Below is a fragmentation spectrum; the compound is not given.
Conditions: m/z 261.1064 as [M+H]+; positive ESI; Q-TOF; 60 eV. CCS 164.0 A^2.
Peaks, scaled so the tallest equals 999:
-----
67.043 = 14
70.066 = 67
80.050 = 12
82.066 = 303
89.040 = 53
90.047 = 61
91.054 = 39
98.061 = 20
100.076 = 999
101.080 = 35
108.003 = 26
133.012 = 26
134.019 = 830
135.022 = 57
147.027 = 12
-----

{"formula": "C14H16N2OS", "smiles": "OC1CCN(Cc2nc(-c3ccccc3)cs2)C1", "name": "(3S)-1-[(4-phenyl-1,3-thiazol-2-yl)methyl]pyrrolidin-3-ol"}
